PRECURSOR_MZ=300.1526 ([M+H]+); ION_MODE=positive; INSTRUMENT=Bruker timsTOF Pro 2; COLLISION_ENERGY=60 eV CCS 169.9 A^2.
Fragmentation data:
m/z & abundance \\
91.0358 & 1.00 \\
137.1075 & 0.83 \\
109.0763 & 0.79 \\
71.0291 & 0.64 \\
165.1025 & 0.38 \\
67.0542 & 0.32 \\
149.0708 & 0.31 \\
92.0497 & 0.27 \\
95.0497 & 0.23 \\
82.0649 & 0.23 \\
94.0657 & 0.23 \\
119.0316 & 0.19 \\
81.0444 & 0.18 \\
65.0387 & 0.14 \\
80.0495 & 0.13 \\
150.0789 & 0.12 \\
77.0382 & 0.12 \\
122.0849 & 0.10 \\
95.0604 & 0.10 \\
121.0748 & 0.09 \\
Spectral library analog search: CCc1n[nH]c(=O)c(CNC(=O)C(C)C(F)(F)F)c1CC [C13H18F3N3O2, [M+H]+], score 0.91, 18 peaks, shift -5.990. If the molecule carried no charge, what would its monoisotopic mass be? 299.1445. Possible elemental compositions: C9H17N9O3 (-0.4 ppm), C14H19F2N3O2 (+2.6 ppm), C19H22ClN (+4.2 ppm), C11H26ClN3O2S (+6.3 ppm); 23 CHNOPSFCl formulas within 10 ppm. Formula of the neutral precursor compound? C14H19F2N3O2. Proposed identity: (1S,2S)-N-[(5,6-diethyl-3-oxo-2,3-dihydropyridazin-4-yl)methyl]-2-(difluoromethyl)cyclopropane-1-carboxamide. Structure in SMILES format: CCc1n[nH]c(=O)c(CNC(=O)C2CC2C(F)F)c1CC.
